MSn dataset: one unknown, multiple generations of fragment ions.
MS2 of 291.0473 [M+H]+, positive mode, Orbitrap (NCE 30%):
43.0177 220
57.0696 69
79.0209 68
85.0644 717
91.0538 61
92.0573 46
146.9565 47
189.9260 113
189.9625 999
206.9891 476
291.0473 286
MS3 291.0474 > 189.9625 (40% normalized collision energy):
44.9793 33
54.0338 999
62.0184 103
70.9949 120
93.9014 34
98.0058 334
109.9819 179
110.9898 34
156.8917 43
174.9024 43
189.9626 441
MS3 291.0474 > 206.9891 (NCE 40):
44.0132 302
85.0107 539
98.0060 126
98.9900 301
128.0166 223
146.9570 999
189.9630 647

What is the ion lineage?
C10H15N2O4S2+ -(C5H11NO)-> C5H4NO3S2+
C10H15N2O4S2+ -(C5H8O)-> C5H7N2O3S2+
Formula: C10H14N2O4S2
Smiles: CC1(NC(=O)c2csc(S(N)(=O)=O)c2)CCOC1
